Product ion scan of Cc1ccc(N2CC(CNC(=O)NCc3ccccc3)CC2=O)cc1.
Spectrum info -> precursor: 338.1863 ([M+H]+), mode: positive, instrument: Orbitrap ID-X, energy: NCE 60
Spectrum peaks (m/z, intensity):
55.0175	5
55.0539	6
91.0538	100
98.0596	29
107.0725	7
108.0804	5
120.0803	10
134.0597	2
144.0805	3
146.0597	2
146.0961	2
149.0593	10
158.0960	4
160.1118	2
188.1068	16
205.1334	2
